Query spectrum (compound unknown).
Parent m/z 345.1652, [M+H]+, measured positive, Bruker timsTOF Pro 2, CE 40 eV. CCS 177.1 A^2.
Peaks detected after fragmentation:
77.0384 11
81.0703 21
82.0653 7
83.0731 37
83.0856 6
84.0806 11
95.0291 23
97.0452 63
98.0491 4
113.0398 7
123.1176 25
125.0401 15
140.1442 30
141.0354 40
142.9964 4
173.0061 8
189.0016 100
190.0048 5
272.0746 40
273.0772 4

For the [M+H]+ case the neutral comes to 345.1652 - 1.0073 = 344.1579 Da.
10 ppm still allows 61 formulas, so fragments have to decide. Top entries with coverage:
C16H23ClF2N4 0.0 ppm, 93%
C14H19F3N6O +2.0 ppm, 80%
C16H25FN2O3S +2.7 ppm, 96%
C19H24N2O2S +6.0 ppm, 84%
Alternative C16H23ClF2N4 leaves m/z 142.9964 unexplained; C16H25FN2O3S annotates it as C6H4FOS+.
Of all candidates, C16H25FN2O3S explains the product ions best (+2.7 ppm, RDBE 5).
The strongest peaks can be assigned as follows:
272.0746 C12H15FNO3S+, loss of C4H11N
189.0016 C7H6FO3S+, loss of C9H20N2
140.1442 C9H18N+, loss of C7H8FNO3S
97.0452 C6H6F+, loss of C10H20N2O3S
83.0731 C5H9N+, loss of C11H17FNO3S
Best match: COc1ccc(F)cc1S(=O)(=O)NC1CC(C)(C)NC(C)(C)C1 [C16H25FN2O3S]
